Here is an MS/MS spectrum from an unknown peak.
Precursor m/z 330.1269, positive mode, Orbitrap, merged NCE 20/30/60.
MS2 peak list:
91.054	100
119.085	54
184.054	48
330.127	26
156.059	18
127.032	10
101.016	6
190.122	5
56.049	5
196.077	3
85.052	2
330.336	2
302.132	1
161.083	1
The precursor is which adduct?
[M+H]+
Formula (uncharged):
C17H19N3O2S
Functional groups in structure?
amide, lactam, benzene ring, piperazine, thiazole
Compound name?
4-(2-phenylbutanoyl)-1-(1,3-thiazol-2-yl)piperazin-2-one
Propose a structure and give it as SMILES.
c1ccc(C(CC)C(=O)N2CCN(c3nccs3)C(=O)C2)cc1
